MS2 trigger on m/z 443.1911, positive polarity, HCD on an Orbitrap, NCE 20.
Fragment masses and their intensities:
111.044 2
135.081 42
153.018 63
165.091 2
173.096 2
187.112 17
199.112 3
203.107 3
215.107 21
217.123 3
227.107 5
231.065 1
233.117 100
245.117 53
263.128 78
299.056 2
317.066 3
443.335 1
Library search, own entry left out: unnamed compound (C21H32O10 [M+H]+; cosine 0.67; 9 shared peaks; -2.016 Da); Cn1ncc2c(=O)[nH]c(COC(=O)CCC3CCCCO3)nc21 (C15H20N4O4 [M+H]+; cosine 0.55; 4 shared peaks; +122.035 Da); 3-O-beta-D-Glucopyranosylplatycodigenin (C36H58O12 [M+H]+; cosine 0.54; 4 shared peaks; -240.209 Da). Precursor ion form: [M+H]+. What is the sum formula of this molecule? C21H30O10. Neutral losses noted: C6H12O6 (a hexose) to 263.128. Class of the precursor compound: Prenol lipids / Sesquiterpenoids. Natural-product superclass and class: Terpenoids / Apocarotenoids / Apocarotenoids(ε-). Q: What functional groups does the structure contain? carboxylic acid; ketone; alcohol; glycoside. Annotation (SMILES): CC(C=CC1(O)C(C)=CC(=O)CC1(C)COC1OC(CO)C(O)C(O)C1O)=CC(=O)O. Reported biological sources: Persea americana.
